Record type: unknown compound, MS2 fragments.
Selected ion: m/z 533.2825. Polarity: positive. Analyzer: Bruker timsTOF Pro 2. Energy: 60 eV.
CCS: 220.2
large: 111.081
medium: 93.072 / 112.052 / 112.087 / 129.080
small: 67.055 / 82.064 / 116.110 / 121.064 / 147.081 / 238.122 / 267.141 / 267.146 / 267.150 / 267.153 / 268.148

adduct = [2M+H]+
formula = C12H18N4O3
groups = amide
smiles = C(=O)(NCCc1n[nH]c(=O)[nH]1)C1(C)CC2CCC1O2
